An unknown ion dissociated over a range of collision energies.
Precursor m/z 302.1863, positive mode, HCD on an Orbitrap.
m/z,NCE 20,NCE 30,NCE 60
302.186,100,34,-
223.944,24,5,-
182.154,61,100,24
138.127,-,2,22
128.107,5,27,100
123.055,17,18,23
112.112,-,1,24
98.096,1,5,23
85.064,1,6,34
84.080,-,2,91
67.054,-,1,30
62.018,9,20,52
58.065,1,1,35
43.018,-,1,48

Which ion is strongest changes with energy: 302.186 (C17H24N3O2+) at the low end, 128.107 (C7H14NO+) at the high end.
adduct	[M+H]+
formula	C17H23N3O2
smiles	C1CCC(CN2CCCC(COc3cc(C#N)ccn3)C2)O1
